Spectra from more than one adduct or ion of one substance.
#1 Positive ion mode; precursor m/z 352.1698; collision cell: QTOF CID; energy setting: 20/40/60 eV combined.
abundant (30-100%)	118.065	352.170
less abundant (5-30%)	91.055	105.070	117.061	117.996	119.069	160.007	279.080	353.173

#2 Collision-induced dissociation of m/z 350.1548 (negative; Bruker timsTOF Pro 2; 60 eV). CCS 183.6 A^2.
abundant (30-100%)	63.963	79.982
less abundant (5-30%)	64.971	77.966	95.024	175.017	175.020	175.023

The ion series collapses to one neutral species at 351.1625 from 352.1698 as [M+H]+; 351.1621 from 350.1548 as [M-H]-.
{"formula": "C17H25N3O3S", "fragments": "from the [M-H]- precursor, 79.982 H2NO2S-; 77.966 NO2S-; 64.971 HO2S-; 63.963 O2S-", "smiles": "CCN(CC)Cc1ccccc1CNS(=O)(=O)c1c(C)noc1C"}
